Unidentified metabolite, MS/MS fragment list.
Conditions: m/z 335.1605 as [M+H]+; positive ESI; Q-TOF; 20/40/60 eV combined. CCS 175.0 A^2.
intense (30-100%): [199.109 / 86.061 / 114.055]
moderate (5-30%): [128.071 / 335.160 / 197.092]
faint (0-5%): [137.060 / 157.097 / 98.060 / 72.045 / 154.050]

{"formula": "C17H22N2O5", "smiles": "COc1ccc2c(c1)OCCN(C(=O)C1CN(C(C)=O)CCO1)C2"}
